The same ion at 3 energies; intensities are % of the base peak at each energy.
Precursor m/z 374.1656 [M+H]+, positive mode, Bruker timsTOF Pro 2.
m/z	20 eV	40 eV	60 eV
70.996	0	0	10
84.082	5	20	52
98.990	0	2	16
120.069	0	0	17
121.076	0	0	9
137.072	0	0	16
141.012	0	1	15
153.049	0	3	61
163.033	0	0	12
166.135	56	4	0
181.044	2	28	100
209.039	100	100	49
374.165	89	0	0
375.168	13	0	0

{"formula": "C18H23N5O2S", "smiles": "Cc1cnn(C2CCCN(C(=O)Cc3csc(N4CCCC4=O)n3)C2)c1"}
